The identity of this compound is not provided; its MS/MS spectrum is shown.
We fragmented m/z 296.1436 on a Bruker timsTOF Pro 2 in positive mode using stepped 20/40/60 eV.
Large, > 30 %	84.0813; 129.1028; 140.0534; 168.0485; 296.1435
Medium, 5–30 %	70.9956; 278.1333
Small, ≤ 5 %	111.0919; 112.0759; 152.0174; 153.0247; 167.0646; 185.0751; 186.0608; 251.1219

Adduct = [M+H]+
Neutral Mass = 295.1354
Precursor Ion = C14H22N3O2S+
Fragments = 278.1333 C14H20N3OS+; 168.0485 C8H10NOS+; 140.0534 C7H10NS+; 129.1028 C6H13N2O+; 84.0813 C5H10N+
Neutral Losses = H2O (water) to 278.1333
Formula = C14H21N3O2S
Rdbe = 6
Groups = amide; lactam; thiazole
Smiles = CC(C)c1nc(CC(=O)NC2CCCCNC2=O)cs1
